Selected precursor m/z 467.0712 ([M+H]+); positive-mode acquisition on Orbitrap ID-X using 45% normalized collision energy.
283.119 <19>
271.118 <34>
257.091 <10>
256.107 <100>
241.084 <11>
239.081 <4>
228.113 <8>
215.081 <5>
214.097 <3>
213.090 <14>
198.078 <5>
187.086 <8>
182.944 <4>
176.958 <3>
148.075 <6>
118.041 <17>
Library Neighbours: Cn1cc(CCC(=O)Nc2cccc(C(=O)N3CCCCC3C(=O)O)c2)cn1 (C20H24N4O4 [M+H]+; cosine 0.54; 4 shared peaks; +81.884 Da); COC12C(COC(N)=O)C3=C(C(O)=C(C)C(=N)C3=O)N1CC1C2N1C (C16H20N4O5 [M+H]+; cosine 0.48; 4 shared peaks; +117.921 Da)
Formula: C22H19BrN4O3
Fragments: 283.119 C15H15N4O2+; 271.118 C14H15N4O2+; 182.944 C7H4BrO+
Smiles: COc1cccc(-n2nc3c(=O)n(CC(=O)c4ccc(Br)cc4)nc(C)c3c2C)c1
